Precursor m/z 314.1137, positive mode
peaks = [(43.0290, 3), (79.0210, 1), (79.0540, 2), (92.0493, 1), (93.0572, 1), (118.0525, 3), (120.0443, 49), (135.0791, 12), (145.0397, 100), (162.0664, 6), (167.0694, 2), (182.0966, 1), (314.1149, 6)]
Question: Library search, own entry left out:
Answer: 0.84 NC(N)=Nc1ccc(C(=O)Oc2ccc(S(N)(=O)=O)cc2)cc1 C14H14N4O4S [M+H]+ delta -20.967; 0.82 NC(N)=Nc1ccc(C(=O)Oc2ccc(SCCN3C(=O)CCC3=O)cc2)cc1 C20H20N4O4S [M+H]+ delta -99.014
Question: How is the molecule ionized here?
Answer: [M+H]+
Question: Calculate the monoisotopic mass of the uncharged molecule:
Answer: 313.1063
Question: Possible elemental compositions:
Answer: C16H15N3O4 (+0.5 ppm), C9H21ClN5O3P (-2.0 ppm), C9H12F5N7 (-3.2 ppm), C11H24ClN3OS2 (+4.8 ppm); 23 CHNOPSFCl formulas within 5 ppm
Question: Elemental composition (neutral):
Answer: C16H15N3O4
Question: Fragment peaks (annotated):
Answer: 162.0664 C8H8N3O+; 145.0397 C8H5N2O+; 135.0791 C7H9N3+
Question: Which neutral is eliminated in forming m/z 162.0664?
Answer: C8H8O3
Question: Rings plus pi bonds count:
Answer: 11
Question: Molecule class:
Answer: Phenylpropanoids and polyketides > Depsides and depsidones
Question: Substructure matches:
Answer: carboxylic acid, ester, guanidine, benzene ring
Question: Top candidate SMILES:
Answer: NC(N)=Nc1ccc(C(=O)Oc2ccc(CC(=O)O)cc2)cc1
Question: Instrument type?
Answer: Orbitrap ID-X
Question: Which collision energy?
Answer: NCE 45%
